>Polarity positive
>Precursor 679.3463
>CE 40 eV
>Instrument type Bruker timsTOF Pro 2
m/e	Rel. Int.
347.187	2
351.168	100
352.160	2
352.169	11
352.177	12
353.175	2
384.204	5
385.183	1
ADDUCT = [2M+Na]+
FORMULA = C19H24N2O3
PRECURSOR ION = C38H48N4NaO6+
FRAGMENTS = 351.168 C19H24N2NaO3+
